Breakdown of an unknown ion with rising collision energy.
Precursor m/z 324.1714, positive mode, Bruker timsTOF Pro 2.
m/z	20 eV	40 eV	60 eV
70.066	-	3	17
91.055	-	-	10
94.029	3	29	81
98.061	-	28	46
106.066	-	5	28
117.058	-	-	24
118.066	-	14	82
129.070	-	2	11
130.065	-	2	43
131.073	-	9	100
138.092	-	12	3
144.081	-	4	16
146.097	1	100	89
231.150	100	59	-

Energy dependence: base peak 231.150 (C14H19N2O+) at low CE -> 131.073 (C9H9N+) at high CE.
Q: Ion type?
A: [M+H]+
Q: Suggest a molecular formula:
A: C19H21N3O2
Q: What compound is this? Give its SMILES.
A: O=C1CCCN1CCC1CN(C(=O)c2ccc[nH]2)c2ccccc21
